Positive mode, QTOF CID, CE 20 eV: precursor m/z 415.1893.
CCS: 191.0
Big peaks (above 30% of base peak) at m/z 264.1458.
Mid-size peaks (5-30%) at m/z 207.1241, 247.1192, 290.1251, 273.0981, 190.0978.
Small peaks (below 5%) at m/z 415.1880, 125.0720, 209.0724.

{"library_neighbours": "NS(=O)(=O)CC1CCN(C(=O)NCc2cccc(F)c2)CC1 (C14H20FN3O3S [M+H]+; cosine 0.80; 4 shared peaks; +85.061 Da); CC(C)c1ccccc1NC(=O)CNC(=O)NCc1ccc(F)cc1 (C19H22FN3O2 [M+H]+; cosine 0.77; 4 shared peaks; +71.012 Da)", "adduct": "[M+H]+", "neutral_mass": "414.1816", "formula": "C20H23FN6O3", "fragments": "290.1251 C13H16N5O3+, 273.0981 C13H13N4O3+, 264.1458 C12H18N5O2+, 247.1192 C12H15N4O2+, 207.1241 C10H15N4O+", "smiles": "NC(=O)c1cccnc1N1CCN(C(=O)CNC(=O)NCc2ccc(F)cc2)CC1"}
